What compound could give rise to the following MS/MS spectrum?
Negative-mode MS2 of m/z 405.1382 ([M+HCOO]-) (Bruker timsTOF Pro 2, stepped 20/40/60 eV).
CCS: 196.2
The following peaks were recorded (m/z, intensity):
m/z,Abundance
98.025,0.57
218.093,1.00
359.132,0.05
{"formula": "C18H18F2N4O2", "groups": "amide, lactam, benzene ring, pyrazole, aryl fluoride", "smiles": "O=C(NC1CCc2[nH]ncc2C1)C1CC(=O)N(c2ccc(F)cc2F)C1", "name": "1-(2,4-difluorophenyl)-5-oxo-N-(4,5,6,7-tetrahydro-1H-indazol-5-yl)pyrrolidine-3-carboxamide"}
